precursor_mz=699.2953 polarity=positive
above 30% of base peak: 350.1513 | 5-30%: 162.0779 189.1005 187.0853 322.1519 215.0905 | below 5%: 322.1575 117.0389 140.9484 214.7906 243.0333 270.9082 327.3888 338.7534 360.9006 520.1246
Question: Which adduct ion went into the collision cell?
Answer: [2M+H]+
Question: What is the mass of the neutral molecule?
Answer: 349.1426
Question: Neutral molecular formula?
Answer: C20H19N3O3
Question: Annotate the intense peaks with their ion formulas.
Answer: 350.1513 C20H20N3O3+; 189.1005 C11H13N2O+; 187.0853 C11H11N2O+
Question: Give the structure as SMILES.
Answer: Cc1ccc(N2C(=O)CC(Nc3ccc4c(c3)CCC(=O)N4)C2=O)cc1
Question: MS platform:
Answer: Bruker timsTOF Pro 2
Question: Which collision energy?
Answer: stepped 20/40/60 eV
Question: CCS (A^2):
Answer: 293.9
